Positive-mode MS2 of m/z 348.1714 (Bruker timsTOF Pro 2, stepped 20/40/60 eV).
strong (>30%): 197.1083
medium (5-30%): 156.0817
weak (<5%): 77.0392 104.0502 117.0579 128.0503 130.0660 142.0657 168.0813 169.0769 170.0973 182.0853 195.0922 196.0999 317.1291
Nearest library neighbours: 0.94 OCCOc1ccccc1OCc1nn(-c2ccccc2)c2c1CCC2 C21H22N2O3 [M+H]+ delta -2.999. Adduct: [M+H]+. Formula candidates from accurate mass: C14H26F4NO2P (+1.1 ppm), C21H21N3O2 (+2.2 ppm), C13H22F5N3O2 (+2.6 ppm), C11H19F2N9O2 (+3.3 ppm), C13H25N5O4S (+4.0 ppm); 52 CHNOPSFCl formulas within 10 ppm. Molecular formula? C21H21N3O2. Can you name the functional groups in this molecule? amide; benzene ring; pyrazole. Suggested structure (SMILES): CNC(=O)c1ccccc1OCc1nn(-c2ccccc2)c2c1CCC2.
